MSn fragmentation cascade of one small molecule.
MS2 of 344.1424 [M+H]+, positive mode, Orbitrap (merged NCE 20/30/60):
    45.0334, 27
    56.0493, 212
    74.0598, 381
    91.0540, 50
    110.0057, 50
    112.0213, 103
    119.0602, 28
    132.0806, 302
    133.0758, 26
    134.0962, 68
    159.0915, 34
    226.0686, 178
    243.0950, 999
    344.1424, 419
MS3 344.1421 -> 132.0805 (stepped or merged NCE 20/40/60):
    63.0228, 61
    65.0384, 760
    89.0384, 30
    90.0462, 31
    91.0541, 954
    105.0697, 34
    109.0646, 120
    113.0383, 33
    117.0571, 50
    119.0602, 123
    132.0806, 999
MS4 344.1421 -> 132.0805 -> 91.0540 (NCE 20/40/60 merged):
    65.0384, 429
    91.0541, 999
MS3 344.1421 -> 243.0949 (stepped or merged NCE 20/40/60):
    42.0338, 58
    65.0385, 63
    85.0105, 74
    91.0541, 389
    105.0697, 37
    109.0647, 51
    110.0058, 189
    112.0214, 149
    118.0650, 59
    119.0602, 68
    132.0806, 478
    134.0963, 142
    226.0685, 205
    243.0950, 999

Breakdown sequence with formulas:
C18H22N3O2S+ -(C9H12N2O2S)-> C9H10N+ -(C2H3N)-> C7H7+
C18H22N3O2S+ -(C4H7NO2)-> C14H15N2S+
1. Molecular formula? C18H21N3O2S
2. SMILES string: Cc1ccc(C2=NN(C(=O)CNCCO)C(c3cccs3)C2)cc1
